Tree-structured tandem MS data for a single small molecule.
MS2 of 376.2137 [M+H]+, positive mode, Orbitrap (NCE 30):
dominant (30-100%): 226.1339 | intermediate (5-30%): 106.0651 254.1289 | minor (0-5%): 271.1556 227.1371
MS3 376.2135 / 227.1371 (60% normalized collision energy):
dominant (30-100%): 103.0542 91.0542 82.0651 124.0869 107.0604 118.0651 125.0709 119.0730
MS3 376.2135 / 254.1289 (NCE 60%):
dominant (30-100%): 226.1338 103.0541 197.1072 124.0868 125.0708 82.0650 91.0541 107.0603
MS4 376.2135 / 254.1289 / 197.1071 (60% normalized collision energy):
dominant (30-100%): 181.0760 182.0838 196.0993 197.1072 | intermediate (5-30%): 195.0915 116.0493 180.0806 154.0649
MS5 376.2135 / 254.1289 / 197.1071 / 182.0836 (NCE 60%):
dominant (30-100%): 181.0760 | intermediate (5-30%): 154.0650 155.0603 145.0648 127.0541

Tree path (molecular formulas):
C22H26N5O+, minus C7H10N2 gives C15H16N3O+, minus C2H3NO gives C13H13N2+, minus CH3 gives C12H10N2+
Question: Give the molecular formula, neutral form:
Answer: C22H25N5O
Question: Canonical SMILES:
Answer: Cc1cc(C)nc(NC(Cc2ccccc2)C(=O)NCCc2ccncc2)n1
